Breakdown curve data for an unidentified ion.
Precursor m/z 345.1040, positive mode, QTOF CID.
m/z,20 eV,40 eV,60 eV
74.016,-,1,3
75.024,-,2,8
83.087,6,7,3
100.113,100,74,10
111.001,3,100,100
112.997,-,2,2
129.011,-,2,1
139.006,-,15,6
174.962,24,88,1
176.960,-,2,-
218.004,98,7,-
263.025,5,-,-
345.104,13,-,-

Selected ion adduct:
[M+H]+
Proposed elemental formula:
C15H21ClN2O3S
Proposed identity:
(2S)-2-(4-chlorobenzenesulfonamido)-N-[1-(propan-2-yl)cyclopropyl]propanamide
SMILES:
CC(NS(=O)(=O)c1ccc(Cl)cc1)C(=O)NC1(C(C)C)CC1
